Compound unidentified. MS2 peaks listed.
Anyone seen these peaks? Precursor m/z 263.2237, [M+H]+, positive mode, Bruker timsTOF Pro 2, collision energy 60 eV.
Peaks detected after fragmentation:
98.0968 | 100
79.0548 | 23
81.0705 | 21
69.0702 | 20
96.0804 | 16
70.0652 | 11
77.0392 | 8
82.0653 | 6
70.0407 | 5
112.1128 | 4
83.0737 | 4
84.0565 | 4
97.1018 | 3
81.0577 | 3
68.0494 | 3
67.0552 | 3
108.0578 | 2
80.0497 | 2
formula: C15H26N4
smiles: c1ncn(CC2CCCN(CC3CCCCC3)C2)n1
